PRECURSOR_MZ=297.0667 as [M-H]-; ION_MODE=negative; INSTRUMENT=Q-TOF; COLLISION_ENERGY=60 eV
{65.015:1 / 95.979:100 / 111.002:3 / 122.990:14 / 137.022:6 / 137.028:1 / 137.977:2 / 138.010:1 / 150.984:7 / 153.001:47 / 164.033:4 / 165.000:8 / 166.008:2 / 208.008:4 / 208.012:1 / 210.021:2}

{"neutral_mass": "298.0736", "formula": "C11H14N4O4S", "smiles": "C(=O)(CSc1nc2c([nH]1)c(=O)n(C)c(=O)n2C)OCC"}
